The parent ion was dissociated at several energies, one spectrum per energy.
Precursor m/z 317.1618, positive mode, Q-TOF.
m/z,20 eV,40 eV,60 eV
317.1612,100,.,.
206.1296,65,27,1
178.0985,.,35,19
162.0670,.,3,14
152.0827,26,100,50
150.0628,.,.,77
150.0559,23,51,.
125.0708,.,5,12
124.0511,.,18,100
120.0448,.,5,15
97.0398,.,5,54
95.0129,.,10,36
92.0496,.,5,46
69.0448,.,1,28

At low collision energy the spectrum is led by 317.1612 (C16H21N4O3+); at high energy, 124.0511 (C5H6N3O+) takes over.
{"adduct": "[M+H]+", "fragments": "206.1296 C11H16N3O+; 178.0985 C9H12N3O+; 162.0670 C8H8N3O+; 152.0827 C7H10N3O+; 150.0559 C8H8NO2+; 125.0708 C6H9N2O+; 124.0511 C5H6N3O+; 120.0448 C7H6NO+", "formula": "C16H20N4O3", "smiles": "CCn1ccnc(N2CCC(NC(=O)c3ccco3)CC2)c1=O"}
